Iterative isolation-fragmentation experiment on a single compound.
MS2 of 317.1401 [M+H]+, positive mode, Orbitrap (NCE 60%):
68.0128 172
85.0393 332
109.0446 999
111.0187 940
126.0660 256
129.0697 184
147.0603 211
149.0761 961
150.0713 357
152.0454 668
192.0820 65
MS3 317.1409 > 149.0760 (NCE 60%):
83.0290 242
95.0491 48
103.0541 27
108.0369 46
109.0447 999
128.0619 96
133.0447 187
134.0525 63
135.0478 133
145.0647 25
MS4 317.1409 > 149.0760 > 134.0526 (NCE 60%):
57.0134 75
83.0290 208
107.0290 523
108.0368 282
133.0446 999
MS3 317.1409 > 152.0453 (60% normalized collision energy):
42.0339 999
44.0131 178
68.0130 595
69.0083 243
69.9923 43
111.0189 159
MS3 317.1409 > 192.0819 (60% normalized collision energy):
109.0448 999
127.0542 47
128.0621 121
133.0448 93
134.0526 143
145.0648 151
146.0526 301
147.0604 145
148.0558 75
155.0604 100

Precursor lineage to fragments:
C16H18FN4O2+ -(C6H8N4O2)-> C10H10F+ -(CH3)-> C9H7F+
C16H18FN4O2+ -(C10H12FN)-> C6H6N3O2+
C16H18FN4O2+ -(C5H7N3O)-> C11H11FNO+
Question: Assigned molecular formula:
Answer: C16H17FN4O2
Question: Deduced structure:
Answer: COc1cc(NC(=O)N2CCc3cccc(F)c3C2C)ncn1
